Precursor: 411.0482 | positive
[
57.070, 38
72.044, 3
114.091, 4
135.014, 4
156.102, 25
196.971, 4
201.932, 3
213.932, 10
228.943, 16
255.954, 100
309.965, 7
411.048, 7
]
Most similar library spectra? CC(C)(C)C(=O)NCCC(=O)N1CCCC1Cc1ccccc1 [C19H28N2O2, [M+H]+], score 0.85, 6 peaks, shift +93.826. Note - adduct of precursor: [M+H]+. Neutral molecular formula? C16H19BrN4O2S. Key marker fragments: 57.070 = butyl cation. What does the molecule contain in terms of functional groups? amide, pyridine, thiazole, aryl bromide. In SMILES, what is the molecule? CC(C)(C)C(=O)NCCC(=O)Nc1nc(-c2ccc(Br)cn2)cs1. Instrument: Orbitrap ID-X. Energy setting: NCE 20/30/60 merged.
